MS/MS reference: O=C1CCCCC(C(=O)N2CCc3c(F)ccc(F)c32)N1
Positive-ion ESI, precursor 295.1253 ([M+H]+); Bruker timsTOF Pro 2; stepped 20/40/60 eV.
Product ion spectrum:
**above 30% of base peak** 112.0762
**5-30%** 67.0547,69.0703,84.0811,156.0625,295.1260
**below 5%** 94.0656,95.0496
